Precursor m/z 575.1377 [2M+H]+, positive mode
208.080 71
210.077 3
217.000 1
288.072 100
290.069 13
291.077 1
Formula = C12H17NO3S2
Fragments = 288.072 C12H18NO3S2+, 208.080 C11H14NOS+
Smiles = Cc1sc(C(=O)N2CCCC2)cc1CS(C)(=O)=O
Instrument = Bruker timsTOF Pro 2
Collision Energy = 40 eV
Ccs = 216.3
